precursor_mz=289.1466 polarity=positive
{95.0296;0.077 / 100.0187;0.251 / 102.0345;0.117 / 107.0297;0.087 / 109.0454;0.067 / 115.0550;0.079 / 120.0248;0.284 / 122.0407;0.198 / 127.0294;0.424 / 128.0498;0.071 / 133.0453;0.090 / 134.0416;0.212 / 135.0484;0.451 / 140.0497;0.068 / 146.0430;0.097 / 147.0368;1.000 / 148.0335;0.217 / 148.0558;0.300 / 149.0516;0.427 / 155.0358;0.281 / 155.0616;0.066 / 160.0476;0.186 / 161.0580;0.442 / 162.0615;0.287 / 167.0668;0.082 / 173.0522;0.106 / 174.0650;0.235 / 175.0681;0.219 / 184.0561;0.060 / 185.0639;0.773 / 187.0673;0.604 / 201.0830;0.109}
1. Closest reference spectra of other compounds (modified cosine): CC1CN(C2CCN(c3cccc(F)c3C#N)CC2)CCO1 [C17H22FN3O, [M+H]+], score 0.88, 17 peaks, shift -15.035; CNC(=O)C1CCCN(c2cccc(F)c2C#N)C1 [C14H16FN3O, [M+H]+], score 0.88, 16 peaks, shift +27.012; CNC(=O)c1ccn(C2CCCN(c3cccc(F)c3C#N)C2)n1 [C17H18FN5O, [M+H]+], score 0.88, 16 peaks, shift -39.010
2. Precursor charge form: [M+H]+
3. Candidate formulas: C15H17FN4O (+2.4 ppm), C10H17F5N4 (+6.9 ppm), C14H21FO5 (+7.0 ppm); 23 CHNOPSFCl formulas within 10 ppm
4. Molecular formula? C15H17FN4O
5. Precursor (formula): C15H18FN4O+
6. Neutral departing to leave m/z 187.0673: C4H10N2O
7. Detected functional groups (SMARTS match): aniline nitrogen; nitrile; urea; benzene ring; piperidine; aryl fluoride
8. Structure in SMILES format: N#Cc1c(F)cccc1N1CCCC(N2CCNC2=O)C1
9. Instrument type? Bruker timsTOF Pro 2
10. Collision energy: 60 eV
11. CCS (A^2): 161.7
